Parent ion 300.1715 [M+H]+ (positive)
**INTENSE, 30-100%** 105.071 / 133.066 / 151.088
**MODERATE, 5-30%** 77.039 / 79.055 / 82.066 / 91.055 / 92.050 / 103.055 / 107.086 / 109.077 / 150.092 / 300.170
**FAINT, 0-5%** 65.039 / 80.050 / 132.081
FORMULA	C17H21N3O2
FRAGMENTS	151.088 C8H11N2O+, 150.092 C9H12NO+, 133.066 C9H9O+, 109.077 C6H9N2+, 107.086 C8H11+, 105.071 C8H9+, 92.050 C6H6N+, 77.039 C6H5+
RDBE	9
SMILES	N(C(=O)c1cc(C)ccc1C)C(C)(c1noc(C)n1)C1CC1
INSTRUMENT	Bruker timsTOF Pro 2
COLLISION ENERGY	stepped 20/40/60 eV
CCS	171.3
